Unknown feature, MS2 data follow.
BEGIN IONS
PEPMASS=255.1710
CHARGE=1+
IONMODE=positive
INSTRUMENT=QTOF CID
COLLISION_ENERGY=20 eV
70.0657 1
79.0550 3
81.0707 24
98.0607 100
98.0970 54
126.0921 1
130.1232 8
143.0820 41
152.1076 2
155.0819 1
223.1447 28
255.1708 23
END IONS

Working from [M+H]+: M = 255.1710 - 1.0073 = 254.1637 Da.
Searched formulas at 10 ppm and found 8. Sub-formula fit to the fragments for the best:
C13H22N2O3 +2.7 ppm, 91%
C11H24F2N2S +3.5 ppm, 21%
C7H23N6O2P +6.7 ppm, 36%
C11H19FN6 -7.1 ppm, 22%
We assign C13H22N2O3, which fits the MS/MS peaks best (+2.7 ppm; RDBE = 4).
MS2 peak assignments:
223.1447 C12H19N2O2+, loss of methanol (CH4O)
143.0820 C6H11N2O2+, loss of C7H12O
130.1232 C7H16NO+, loss of C6H7NO2
98.0970 C6H12N+, loss of C7H11NO3
98.0607 C5H8NO+, loss of C8H15NO2
81.0707 C6H9+, loss of C7H14N2O3
Everything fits (2R)-N-{[1-(methoxymethyl)cyclobutyl]methyl}-6-oxopiperidine-2-carboxamide, C13H22N2O3, SMILES COCC1(CNC(=O)C2CCCC(=O)N2)CCC1.
